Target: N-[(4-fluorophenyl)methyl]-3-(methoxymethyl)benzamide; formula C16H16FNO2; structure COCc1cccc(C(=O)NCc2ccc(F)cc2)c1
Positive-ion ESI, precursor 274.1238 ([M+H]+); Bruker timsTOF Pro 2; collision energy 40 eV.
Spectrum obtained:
83.029; 7
89.039; 2 C7H5+
109.045; 100 C7H6F+
149.060; 4 C9H9O2+
Collision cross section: 167.1
